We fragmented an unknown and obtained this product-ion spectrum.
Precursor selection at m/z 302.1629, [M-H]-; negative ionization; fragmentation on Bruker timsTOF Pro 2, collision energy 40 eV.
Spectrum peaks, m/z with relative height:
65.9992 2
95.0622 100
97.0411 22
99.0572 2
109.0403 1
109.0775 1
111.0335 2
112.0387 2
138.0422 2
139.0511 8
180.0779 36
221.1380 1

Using [M-H]-, the arithmetic 302.1629 + 1.0073 gives 303.1702 Da for M.
A 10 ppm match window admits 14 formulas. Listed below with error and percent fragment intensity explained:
C12H22FN5O3 -1.6 ppm, 99%
C15H21N5O2 +2.1 ppm, 99%
C13H26N3O3P -3.3 ppm, 99%
C10H22ClN9 +5.0 ppm, 99%
C12H25N5O2S -9.0 ppm, 99%
The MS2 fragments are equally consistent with C15H21N5O2 and with C10H22ClN9; C15H21N5O2 is the formula (+2.1 ppm, RDBE 8).
Taking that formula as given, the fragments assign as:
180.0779 C8H10N3O2-, loss of C7H10N2
139.0511 C6H7N2O2-, loss of C9H13N3
97.0411 C4H5N2O-, loss of C11H15N3O
95.0622 C5H7N2-, loss of C10H13N3O2
Proposed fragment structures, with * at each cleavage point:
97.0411 *Nc1cc(C)no1
95.0622 *n1nc(C)cc1C
Taken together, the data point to Cc1cc(NC(=O)C(C)N2CC(n3nc(C)cc3C)C2)on1 (C15H21N5O2).
